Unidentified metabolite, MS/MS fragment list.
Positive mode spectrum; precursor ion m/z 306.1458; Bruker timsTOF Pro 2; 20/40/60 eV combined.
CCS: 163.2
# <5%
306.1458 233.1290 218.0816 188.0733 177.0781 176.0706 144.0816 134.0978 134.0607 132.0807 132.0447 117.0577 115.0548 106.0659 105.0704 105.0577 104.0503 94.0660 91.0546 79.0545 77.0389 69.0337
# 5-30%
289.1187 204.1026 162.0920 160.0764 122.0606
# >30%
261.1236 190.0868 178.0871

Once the [M+H]+ adduct is accounted for, M = 306.1458 - 1.0073 = 305.1385 Da.
Within 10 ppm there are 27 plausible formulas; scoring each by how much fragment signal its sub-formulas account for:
C15H19N3O4 +3.2 ppm, 98%
C13H21F2N3OS +3.9 ppm, 59%
C10H20ClN7O2 +6.0 ppm, 61%
C9H20N7O3P +6.6 ppm, 96%
C14H22F2NO2P +9.5 ppm, 73%
Result: C15H19N3O4 explains the most MS/MS signal at +3.2 ppm, RDBE 8.
Given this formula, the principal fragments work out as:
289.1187 C15H17N2O4+, loss of ammonia (H3N)
261.1236 C14H17N2O3+, loss of formamide (or NH3 + CO) (CH3NO)
190.0868 C11H12NO2+, loss of C4H8N2O2
178.0871 C10H12NO2+, loss of C5H8N2O2
162.0920 C10H12NO+, loss of C5H8N2O3
160.0764 C10H10NO+, loss of C5H10N2O3
122.0606 C7H8NO+, loss of C8H12N2O3
Top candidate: 2-{2-[4-(2-oxopyrrolidin-1-yl)phenoxy]acetamido}propanamide, C15H19N3O4, SMILES CC(NC(=O)COc1ccc(N2CCCC2=O)cc1)C(N)=O
